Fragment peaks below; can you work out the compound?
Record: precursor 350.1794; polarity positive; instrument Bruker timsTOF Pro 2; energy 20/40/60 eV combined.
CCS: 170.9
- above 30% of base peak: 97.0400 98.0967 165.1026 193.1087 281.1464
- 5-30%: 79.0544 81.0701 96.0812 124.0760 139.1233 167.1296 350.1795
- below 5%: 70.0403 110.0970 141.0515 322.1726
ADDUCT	[M+H]+
FORMULA	C17H21F2N5O
SMILES	O=C(NCCc1ccc(F)c(F)c1)N1CCC(Cn2ccnn2)CC1
